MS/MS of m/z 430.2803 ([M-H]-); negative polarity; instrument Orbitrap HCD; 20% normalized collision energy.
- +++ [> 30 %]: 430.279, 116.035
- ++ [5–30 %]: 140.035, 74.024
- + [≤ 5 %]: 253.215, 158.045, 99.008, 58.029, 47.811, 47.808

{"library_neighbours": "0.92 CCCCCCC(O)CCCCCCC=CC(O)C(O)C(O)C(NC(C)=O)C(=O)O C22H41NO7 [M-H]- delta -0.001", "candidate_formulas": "C22H41NO7 (-1.7 ppm), C17H38N9O2P (-2.4 ppm), C19H41N7S2 (+2.5 ppm); 18 CHNOPSFCl formulas within 5 ppm", "formula": "C22H41NO7", "fragments": "140.035 C6H6NO3-; 116.035 C4H6NO3-; 74.024 C2H4NO2-", "smiles": "CCCCCCC(O)CCCCCCC=CC(O)C(OC(C)=O)C(O)C(N)C(=O)O", "name": "Fumifungin", "reported_from": "Aspergillus fumigatus"}
